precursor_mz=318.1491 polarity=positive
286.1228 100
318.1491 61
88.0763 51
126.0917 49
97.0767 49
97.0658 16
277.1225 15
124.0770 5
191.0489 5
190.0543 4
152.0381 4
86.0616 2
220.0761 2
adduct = [M+H]+
formula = C13H23N3O4S
groups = methoxy, nitrile, sulfonamide, pyrrolidine
smiles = COCCN(CCC#N)S(=O)(=O)N1CCC2(CCOC2)C1
name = 3-[(2-methoxyethyl)({2-oxa-7-azaspiro[4.4]nonane-7-sulfonyl})amino]propanenitrile
instrument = Bruker timsTOF Pro 2
collision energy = 20 eV
ccs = 166.8
